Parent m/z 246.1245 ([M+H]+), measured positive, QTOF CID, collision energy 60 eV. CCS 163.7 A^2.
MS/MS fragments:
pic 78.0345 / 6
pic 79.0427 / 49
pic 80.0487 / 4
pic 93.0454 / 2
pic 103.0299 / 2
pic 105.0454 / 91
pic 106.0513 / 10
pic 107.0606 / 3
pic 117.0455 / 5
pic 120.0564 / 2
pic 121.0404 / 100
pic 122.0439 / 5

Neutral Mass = 245.1164
Candidate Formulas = C8H18F3N3S (-0.5 ppm), C13H15N3O2 (+3.3 ppm), C7H17F2N3O4 (-6.1 ppm), C8H16ClN7 (+6.7 ppm), C8H15F4N3O (+8.6 ppm); 10 CHNOPSFCl formulas within 10 ppm
Formula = C13H15N3O2
Groups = alcohol, pyridine
Smiles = OC1(Cc2nc(-c3ccncc3)no2)CCCC1
Name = 1-{[3-(pyridin-4-yl)-1,2,4-oxadiazol-5-yl]methyl}cyclopentan-1-ol
